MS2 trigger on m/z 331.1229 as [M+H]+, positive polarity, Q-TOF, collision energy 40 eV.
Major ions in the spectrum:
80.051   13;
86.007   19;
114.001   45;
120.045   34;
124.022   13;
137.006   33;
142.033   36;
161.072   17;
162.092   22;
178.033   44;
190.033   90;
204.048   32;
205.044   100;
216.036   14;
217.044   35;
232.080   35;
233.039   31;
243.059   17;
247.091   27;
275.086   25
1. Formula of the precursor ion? C16H19N4O2S+
2. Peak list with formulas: 204.048 C11H10NOS+, 190.033 C10H8NOS+, 178.033 C9H8NOS+, 86.007 C3H4NS+
3. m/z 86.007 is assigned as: C3H4NS+
4. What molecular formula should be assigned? C16H18N4O2S
5. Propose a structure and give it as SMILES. c1cc(-c2nc(-c3cn(CCO)nn3)cs2)ccc1OCCC
